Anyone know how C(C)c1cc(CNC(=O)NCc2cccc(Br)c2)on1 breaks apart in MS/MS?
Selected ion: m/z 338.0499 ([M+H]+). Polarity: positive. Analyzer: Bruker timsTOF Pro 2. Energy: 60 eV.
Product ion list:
- s (30-100%): 90.047; 168.966
- m (5-30%): 82.029; 82.066; 89.039; 110.060
- w (0-5%): 80.050; 83.050
CCS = 161.9
